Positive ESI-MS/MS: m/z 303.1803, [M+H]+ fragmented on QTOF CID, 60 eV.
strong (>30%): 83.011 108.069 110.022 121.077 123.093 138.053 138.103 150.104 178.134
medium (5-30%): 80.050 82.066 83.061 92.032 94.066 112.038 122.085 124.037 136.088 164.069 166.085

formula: C14H21F3N4
smiles: CCc1nc(C)cc(NCC2CCN(CC(F)(F)F)C2)n1
